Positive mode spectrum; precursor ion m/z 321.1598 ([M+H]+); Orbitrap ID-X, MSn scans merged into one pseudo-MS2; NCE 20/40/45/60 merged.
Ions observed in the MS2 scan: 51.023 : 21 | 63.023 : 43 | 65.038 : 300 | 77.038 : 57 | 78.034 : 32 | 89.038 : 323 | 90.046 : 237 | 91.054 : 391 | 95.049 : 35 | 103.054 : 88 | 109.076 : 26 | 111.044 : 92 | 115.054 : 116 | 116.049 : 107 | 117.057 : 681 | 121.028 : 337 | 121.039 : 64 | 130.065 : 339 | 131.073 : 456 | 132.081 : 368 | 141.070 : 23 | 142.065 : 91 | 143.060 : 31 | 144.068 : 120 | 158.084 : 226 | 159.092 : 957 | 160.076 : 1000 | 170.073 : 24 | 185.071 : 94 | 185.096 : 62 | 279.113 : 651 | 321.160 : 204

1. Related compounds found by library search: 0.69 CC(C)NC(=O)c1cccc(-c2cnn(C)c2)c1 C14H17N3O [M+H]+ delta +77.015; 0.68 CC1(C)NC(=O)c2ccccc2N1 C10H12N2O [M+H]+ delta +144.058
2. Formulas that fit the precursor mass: C20H20N2O2 (+0.1 ppm), C11H22FN6O2P (-0.2 ppm), C14H26Cl2N4 (-2.9 ppm), C8H23F2N6O3P (-3.8 ppm), C9H23ClF2N6O2 (-4.3 ppm); 18 CHNOPSFCl formulas within 5 ppm
3. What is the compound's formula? C20H20N2O2
4. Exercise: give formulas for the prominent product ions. 279.113 C17H15N2O2+, 160.076 C10H10NO+, 159.092 C10H11N2+, 132.081 C9H10N+, 131.073 C9H9N+, 130.065 C9H8N+, 117.057 C8H7N+, 91.054 C7H7+
5. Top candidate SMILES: c1(OC(C)C)ccc(C(=O)Nc2cccc3nc(C)ccc23)cc1
6. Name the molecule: 4-isopropoxy-N-(2-methylquinolin-5-yl)benzamide
